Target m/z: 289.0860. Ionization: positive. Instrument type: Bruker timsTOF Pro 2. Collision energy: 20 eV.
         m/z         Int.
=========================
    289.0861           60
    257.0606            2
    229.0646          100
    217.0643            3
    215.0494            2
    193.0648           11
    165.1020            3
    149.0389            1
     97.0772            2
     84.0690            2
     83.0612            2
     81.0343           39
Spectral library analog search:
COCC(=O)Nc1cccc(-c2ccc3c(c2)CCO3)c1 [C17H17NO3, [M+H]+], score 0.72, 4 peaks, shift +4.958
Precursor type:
[M+H]+
Formula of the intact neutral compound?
C11H16N2O5S
For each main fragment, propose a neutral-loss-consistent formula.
229.0646 C9H13N2O3S+; 217.0643 C8H13N2O3S+; 193.0648 C6H13N2O3S+; 81.0343 C5H5O+
DBE:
5
So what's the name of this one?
1-[4-(furan-2-sulfonyl)piperazin-1-yl]-2-methoxyethan-1-one
In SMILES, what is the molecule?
COCC(=O)N1CCN(S(=O)(=O)c2ccco2)CC1
